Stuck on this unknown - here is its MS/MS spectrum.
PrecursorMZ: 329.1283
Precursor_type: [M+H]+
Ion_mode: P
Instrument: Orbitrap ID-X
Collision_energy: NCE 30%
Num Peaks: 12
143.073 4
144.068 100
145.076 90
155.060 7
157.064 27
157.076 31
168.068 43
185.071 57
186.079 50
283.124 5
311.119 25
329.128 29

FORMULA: C21H16N2O2
SMILES: O=C(COc1cccc2ccccc12)Nc1cccc2cccnc12
NAME: 2-naphthalen-1-yloxy-N-quinolin-8-ylacetamide
